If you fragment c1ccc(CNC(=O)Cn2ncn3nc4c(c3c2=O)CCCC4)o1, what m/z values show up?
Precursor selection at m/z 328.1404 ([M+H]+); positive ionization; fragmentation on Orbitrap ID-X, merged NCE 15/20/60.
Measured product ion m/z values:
big peaks, over 30% at m/z 81.0333, 231.0878.
mid-size peaks, 5 to 30% at m/z 53.0385, 203.0927.
small peaks, up to 5% at m/z 149.0709, 167.0815, 246.0987, 328.1400.
